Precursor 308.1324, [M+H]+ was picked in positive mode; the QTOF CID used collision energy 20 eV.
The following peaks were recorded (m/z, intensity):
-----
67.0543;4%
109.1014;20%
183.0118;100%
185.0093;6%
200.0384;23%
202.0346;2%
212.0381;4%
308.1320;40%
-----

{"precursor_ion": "C16H22NO3S+", "formula": "C16H21NO3S", "smiles": "CS(=O)(=O)c1ccccc1C(=O)NCCC1=CCCCC1"}
